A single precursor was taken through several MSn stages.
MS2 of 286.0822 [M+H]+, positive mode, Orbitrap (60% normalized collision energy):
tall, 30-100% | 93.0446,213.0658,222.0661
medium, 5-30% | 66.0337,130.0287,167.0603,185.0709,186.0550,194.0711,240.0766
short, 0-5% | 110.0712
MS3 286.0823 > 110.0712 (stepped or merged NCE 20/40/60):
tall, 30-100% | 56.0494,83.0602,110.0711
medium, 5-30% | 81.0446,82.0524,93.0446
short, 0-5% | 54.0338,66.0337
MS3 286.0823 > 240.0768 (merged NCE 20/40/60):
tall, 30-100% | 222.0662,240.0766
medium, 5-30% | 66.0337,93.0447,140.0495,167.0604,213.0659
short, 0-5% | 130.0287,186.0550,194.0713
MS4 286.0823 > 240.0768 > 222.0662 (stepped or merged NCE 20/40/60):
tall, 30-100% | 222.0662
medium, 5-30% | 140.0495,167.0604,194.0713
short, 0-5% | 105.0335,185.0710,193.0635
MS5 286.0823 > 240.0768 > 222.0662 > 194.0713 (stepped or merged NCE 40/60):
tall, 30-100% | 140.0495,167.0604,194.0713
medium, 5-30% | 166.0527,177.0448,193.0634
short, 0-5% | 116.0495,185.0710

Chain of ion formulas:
C14H12N3O4+ -(C9H4O4)-> C5H8N3+
C14H12N3O4+ -(CH2O2)-> C13H10N3O2+ -(H2O)-> C13H8N3O+ -(CO)-> C12H8N3+
What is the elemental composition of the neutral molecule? C14H11N3O4
Known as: phathalic-anhydride L-histidine
Structural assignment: c1cccc2c1C(=O)N(C(Cc1cnc[nH]1)C(=O)O)C2=O
